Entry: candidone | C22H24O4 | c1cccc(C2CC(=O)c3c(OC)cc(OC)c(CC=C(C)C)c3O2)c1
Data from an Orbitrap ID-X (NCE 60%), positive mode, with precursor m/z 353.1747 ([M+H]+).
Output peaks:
77.0384 = 3 "C6H5+"
79.0540 = 9 "C6H7+"
95.0490 = 6
105.0334 = 5 "C7H5O+"
120.0205 = 4 "C7H4O2+"
135.0440 = 26 "C8H7O2+"
148.0155 = 4 "C8H4O3+"
163.0390 = 95 "C9H7O3+"
181.0498 = 5 "C9H9O4+"
193.0497 = 100 "C10H9O4+"
